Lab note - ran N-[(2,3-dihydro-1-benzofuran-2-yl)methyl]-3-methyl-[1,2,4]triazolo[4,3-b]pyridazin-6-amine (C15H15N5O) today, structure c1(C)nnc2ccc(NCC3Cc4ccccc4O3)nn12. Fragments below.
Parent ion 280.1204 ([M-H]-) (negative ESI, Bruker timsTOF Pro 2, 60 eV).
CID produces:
133.052  100, 93.035  67, 78.022  63, 132.044  52, 148.063  43, 105.046  28, 92.025  26, 131.049  24, 118.041  22, 105.033  22, 106.041  22, 104.038  18
Collision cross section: 171.1
